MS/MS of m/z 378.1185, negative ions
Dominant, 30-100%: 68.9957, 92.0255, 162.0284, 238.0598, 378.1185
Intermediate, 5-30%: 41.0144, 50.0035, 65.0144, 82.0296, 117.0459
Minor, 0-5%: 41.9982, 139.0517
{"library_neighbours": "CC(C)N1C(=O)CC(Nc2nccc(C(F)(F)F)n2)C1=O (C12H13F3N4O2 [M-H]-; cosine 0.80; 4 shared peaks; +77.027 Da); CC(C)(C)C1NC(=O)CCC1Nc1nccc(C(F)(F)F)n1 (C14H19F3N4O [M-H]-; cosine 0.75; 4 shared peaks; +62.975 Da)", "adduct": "[M-H]-", "formula": "C17H16F3N5O2", "smiles": "O=C1CC(CNC(=O)c2cccc(Nc3nccc(C(F)(F)F)n3)c2)CN1", "instrument": "Orbitrap ID-X, MSn scans merged into one pseudo-MS2", "collision_energy": "merged NCE 20/40/45/60"}
